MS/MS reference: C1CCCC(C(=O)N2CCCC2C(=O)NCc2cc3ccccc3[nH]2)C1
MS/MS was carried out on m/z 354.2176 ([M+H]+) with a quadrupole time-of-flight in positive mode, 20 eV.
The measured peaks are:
130.0656,"1.00" = C9H8N+ | 180.1389,"0.08" = C11H18NO+ | 208.1336,"0.17" = C12H18NO2+ | 225.1605,"0.03" = C12H21N2O2+
CCS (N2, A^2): 186.1
